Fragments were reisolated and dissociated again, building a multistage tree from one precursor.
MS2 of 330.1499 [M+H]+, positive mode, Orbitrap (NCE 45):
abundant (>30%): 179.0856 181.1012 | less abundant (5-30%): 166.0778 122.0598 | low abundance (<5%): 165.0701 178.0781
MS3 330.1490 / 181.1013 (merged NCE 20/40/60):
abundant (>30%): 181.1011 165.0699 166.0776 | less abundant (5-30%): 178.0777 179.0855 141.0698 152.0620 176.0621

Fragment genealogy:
C22H20NO2+, minus C8H7NO2 gives C14H13+
Chemical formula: C22H19NO2. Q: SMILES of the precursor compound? COc1ccc(NC(=O)C2(C)c3ccccc3-c3ccccc32)cc1.
